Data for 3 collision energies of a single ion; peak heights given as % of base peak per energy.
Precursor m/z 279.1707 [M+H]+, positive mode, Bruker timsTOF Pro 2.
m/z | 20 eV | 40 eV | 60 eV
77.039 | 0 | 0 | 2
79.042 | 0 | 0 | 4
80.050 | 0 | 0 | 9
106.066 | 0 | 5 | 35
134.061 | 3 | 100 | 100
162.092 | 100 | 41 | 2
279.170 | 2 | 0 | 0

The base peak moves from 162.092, C10H12NO+, at the lowest energy to 134.061, C8H8NO+, at the highest.
{"formula": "C15H22N2O3", "smiles": "CC(C)C(O)C(=O)NC1CCCOC1c1ccncc1", "name": "(2S)-2-hydroxy-3-methyl-N-[(2R,3S)-2-(pyridin-4-yl)oxan-3-yl]butanamide"}
